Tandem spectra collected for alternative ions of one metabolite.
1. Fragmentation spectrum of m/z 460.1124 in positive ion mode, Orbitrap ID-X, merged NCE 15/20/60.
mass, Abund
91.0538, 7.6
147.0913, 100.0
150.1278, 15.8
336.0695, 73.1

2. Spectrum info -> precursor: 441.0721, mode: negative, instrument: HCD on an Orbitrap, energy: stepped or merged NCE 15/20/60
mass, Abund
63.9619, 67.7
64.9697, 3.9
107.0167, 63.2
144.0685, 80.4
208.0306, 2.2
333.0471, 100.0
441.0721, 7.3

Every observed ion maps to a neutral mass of 442.0786 from 460.1124 as [M+NH4]+; 442.0794 from 441.0721 as [M-H]-.
{"formula": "C19H23ClN2O4S2", "fragments": "from the [M-H]- precursor, 333.0471 C16H14ClN2O2S-, 144.0685 C9H8N2-, 107.0167 C3H7O2S-, 64.9697 HO2S-, 63.9619 O2S-", "smiles": "CCCS(=O)(=O)N1CCCc2cc(NS(=O)(=O)Cc3ccccc3Cl)ccc21"}
